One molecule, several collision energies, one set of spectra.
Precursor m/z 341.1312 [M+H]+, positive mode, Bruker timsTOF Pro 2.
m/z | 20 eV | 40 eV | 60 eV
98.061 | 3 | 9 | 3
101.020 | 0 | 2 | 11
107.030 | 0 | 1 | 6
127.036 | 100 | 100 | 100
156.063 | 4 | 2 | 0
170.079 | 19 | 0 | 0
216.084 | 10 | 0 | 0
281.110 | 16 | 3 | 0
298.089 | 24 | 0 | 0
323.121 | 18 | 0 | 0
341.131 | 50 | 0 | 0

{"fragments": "323.121 C16H17F2N2O3+; 298.089 C14H14F2NO4+; 281.110 C14H15F2N2O2+; 216.084 C10H12F2NO2+; 170.079 C9H10F2N+; 127.036 C7H5F2+", "formula": "C16H18F2N2O4", "smiles": "CN1CC(C(=O)N(CCC(=O)O)Cc2ccc(F)c(F)c2)CC1=O"}
